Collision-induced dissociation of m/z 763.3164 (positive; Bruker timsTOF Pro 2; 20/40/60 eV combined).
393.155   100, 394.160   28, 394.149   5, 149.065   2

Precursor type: [2M+Na]+. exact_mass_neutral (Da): 370.1641. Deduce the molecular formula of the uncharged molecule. C19H22N4O4. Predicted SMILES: COc1ccc2c(=O)n(CC(=O)N3CCN(C(=O)C4CC4)CC3)cnc2c1.
